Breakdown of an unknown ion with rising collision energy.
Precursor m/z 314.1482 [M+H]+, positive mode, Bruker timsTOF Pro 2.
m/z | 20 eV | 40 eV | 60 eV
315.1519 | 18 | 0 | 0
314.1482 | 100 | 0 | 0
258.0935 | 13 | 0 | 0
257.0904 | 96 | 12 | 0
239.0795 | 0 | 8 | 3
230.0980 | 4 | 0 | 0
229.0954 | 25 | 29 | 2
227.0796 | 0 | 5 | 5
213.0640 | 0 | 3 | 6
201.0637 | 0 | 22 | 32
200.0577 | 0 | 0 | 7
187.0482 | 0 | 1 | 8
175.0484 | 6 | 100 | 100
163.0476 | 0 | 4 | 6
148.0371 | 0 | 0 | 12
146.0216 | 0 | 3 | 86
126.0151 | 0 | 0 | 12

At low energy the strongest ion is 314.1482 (C15H19F3N3O+), but at high energy 175.0484 (C7H6F3N2+) outgrows it.
Dominant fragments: 257.0904 C12H12F3N2O+; 229.0954 C11H12F3N2+; 201.0637 C9H8F3N2+; 175.0484 C7H6F3N2+; 148.0371 C6H5F3N+; 146.0216 C6H3F3N+; 126.0151 C6H2F2N+
Give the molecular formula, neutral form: C15H18F3N3O
Structure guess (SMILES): O=C(NC1CC1)C1CCN(c2cc(C(F)(F)F)ccn2)CC1
